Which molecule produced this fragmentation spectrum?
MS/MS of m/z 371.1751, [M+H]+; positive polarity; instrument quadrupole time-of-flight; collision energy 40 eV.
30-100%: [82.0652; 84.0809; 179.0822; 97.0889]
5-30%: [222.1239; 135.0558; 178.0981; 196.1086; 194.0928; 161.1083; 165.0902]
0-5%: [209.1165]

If [M+H]+ is correct, the neutral compound is 371.1751 - 1.0073 = 370.1678 Da.
Neutral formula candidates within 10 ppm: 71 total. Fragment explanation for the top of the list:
C14H20F2N8O2 +0.3 ppm, 100%
C16H26N4O4S +0.9 ppm, 100%
C17H19FN8O +3.3 ppm, 100%
Both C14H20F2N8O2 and C16H26N4O4S rationalize the MS/MS pattern to the same extent, and the correct formula is C16H26N4O4S (+0.9 ppm, RDBE 6).
So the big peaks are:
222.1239 C11H16N3O2+, loss of C5H11NO2S
179.0822 C9H11N2O2+, loss of C7H16N2O2S
178.0981 C9H12N3O+, loss of C7H15NO3S
135.0558 C7H7N2O+, loss of C9H20N2O3S
97.0889 C6H11N+, loss of C10H16N3O4S
84.0809 C5H10N+, loss of C11H17N3O4S
82.0652 C5H8N+, loss of C11H19N3O4S
Fragment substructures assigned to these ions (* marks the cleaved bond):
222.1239 *CCN(*)C(=O)c1n[nH]c2c1CC(C)OC2C
179.0822 *C(=O)c1n[nH]c2c1CC(C)OC2C
Final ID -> CC1Cc2c(C(=O)N3CCN(S(C)(=O)=O)CC3(C)C)n[nH]c2C(C)O1 | C16H26N4O4S
